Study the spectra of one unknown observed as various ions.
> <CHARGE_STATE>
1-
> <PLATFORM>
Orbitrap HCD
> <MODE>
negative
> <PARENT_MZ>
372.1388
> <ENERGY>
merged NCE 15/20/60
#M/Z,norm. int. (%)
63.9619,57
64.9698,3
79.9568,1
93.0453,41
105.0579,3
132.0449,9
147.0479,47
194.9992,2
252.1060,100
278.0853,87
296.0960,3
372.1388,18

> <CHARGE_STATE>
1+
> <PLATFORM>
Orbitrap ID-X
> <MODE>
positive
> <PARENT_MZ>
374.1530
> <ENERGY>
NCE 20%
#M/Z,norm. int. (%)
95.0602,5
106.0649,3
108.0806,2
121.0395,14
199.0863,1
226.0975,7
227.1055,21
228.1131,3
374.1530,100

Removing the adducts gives 373.1461 from 372.1388 as [M-H]-; 373.1457 from 374.1530 as [M+H]+.
Formula: C19H23N3O3S
Key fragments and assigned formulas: from the [M-H]- precursor, 278.0853 C14H16NO3S-; 252.1060 C13H18NO2S-; 147.0479 C6H11O2S-; 93.0453 C5H5N2-; 63.9619 O2S-
Identify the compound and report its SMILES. c1(NC(=O)Nc2cccnc2)cccc(CS(=O)(=O)C2CCCCC2)c1
